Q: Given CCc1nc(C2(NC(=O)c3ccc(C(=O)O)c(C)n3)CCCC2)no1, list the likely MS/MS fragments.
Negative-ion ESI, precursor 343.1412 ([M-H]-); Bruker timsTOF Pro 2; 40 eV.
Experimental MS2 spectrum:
strong (>30%): 97.0404
medium (5-30%): 92.0500 163.0868 201.1029
weak (<5%): 96.0321 148.0641
CCS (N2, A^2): 206.3
